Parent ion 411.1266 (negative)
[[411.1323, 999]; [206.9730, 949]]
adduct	[M+Cl]-
formula	C18H24N4O3S
precursor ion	C18H24ClN4O3S-
groups	amide, sulfonamide, benzene ring, pyrrolidine, pyrazole
smiles	c1nn(C)cc1CCCNC(=O)c1cccc(S(=O)(=O)N2CCCC2)c1
instrument	Orbitrap ID-X
collision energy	NCE 15/20/60 merged
